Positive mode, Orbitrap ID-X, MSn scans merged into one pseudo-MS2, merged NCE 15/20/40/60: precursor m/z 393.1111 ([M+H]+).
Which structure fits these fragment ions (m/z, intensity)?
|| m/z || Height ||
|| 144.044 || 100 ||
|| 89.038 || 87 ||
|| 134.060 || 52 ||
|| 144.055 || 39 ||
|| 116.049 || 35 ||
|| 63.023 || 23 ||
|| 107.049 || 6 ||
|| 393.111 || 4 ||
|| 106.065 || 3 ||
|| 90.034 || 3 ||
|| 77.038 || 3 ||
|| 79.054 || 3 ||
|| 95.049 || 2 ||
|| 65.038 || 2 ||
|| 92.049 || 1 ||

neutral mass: 392.1040
formula: C21H17ClN4O2
fragments: 144.044 C9H6NO+; 116.049 C8H6N+; 77.038 C6H5+
smiles: O=C(c1cccc2[nH]ccc12)N1CCCC1c1nc(-c2cccc(Cl)c2)no1
name: 4-{2-[3-(3-CHLOROPHENYL)-1,2,4-OXADIAZOL-5-YL]PYRROLIDINE-1-CARBONYL}-1H-INDOLE
